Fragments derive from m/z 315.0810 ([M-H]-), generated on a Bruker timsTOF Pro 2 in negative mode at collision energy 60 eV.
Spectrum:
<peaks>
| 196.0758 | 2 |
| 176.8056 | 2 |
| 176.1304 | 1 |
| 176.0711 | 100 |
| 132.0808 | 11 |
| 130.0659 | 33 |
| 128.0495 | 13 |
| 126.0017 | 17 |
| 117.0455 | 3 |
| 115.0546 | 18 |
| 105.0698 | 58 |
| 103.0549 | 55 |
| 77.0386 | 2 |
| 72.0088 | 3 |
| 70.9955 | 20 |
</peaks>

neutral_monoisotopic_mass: 316.0882. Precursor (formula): C16H15N2O3S-. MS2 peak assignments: 176.0711 C10H10NO2-, 105.0698 C8H9-, 103.0549 C8H7-. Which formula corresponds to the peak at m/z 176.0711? C10H10NO2-. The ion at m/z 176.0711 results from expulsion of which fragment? C6H5NOS. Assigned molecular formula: C16H16N2O3S. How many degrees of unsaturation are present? 10. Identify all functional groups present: carboxylic acid; amide; benzene ring; thiazole. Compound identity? 2-[2-(2-methyl-1,3-thiazol-4-yl)acetyl]-1,2,3,4-tetrahydroisoquinoline-3-carboxylic acid. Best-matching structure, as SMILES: Cc1nc(CC(=O)N2Cc3ccccc3CC2C(=O)O)cs1.
